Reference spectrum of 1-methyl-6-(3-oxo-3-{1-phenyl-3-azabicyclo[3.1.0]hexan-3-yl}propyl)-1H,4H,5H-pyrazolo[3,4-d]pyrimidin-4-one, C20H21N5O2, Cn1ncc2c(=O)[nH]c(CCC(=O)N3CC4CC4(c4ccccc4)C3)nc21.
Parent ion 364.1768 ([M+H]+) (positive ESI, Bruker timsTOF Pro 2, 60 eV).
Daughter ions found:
- FAINT: 115.054 118.066 127.055 132.056
- MODERATE: 91.055 119.073 128.062 136.051 205.072
- INTENSE: 124.051 159.067 177.078
CCS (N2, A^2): 193.6
